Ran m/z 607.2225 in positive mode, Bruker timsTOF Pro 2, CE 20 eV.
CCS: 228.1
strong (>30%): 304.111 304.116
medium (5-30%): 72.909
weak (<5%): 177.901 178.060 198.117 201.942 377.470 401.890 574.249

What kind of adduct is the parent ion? [2M+H]+
Proposed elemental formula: C14H16F3NO3
Give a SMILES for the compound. COc1ccc(C(=O)N2CCC(O)(C(F)(F)F)CC2)cc1
